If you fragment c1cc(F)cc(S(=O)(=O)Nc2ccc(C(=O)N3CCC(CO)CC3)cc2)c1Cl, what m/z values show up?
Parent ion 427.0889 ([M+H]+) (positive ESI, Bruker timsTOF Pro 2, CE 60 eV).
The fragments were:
strong (>30%): 91.0416 119.0370
medium (5-30%): 92.0257 311.9898
weak (<5%): 98.0962 114.0918 116.1073 128.9904 176.9576
Collision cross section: 201.8
